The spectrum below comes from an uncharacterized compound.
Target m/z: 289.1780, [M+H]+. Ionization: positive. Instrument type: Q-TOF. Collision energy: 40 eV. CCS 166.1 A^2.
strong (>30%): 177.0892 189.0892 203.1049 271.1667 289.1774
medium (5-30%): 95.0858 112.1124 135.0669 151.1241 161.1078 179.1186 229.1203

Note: [M+H]+ assumed; M = 289.1780 - 1.0073 = 288.1707 Da.
Considering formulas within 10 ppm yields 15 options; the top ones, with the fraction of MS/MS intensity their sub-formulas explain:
C16H23F3O +2.2 ppm, 77%
C12H25N4O2P -2.7 ppm, 92%
C14H20N6O +3.0 ppm, 100%
C13H25ClN4O -3.4 ppm, 86%
C13H24N2O5 +7.6 ppm, 89%
Fragment-based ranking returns C14H20N6O; error = +3.0 ppm, RDBE = 8.
So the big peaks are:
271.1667 C14H19N6+, loss of water (H2O)
229.1203 C11H13N6+, loss of C3H8O
203.1049 C9H11N6+, loss of C5H10O
189.0892 C8H9N6+, loss of C6H12O
177.0892 C7H9N6+, loss of C7H12O
112.1124 C7H14N+, loss of C7H7N5O
95.0858 C7H11+, loss of C7H10N6O
Formula C14H20N6O - structure Nc1nc(N2CCCCC(CO)C2)cc(-n2cccn2)n1.
